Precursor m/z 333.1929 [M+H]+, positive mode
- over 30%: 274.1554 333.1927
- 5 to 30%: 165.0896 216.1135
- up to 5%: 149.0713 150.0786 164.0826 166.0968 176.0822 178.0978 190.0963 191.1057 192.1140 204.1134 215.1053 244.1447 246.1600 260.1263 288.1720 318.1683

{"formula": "C17H24N4O3", "fragments": "274.1554 C15H20N3O2+; 244.1447 C14H18N3O+; 216.1135 C12H14N3O+; 178.0978 C9H12N3O+; 176.0822 C9H10N3O+; 166.0968 C8H12N3O+; 150.0786 C8H10N2O+; 149.0713 C8H9N2O+", "rdbe": "8", "smiles": "COc1c(C)nc(C2CC2)nc1N1CC2COCCC2(C(N)=O)C1", "instrument": "Bruker timsTOF Pro 2", "collision_energy": "20/40/60 eV combined", "ccs": "181.0"}
